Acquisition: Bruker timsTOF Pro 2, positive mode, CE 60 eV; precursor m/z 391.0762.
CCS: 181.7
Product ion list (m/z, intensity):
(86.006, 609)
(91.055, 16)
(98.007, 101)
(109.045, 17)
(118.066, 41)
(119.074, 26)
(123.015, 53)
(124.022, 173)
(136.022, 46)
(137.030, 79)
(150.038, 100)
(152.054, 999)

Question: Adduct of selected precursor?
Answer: [M+H]+
Question: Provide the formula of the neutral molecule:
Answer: C16H17F3N2O2S2
Question: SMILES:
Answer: O=S(=O)(NC1(c2nccs2)CCCC1)c1ccc(CC(F)(F)F)cc1
